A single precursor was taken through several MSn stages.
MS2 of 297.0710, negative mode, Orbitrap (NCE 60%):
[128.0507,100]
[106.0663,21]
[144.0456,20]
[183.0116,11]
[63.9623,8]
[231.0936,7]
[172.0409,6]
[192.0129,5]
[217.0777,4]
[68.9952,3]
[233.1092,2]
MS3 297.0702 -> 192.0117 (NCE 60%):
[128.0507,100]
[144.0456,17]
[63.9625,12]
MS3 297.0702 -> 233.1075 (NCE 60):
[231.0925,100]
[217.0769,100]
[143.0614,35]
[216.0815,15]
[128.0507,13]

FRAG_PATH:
C16H13N2O2S- -(C7H7N)-> C9H6NO2S-
adduct	[M-H]-
formula	C16H14N2O2S
smiles	Cc1ccccc1NS(=O)(=O)c1cccc2ncccc12
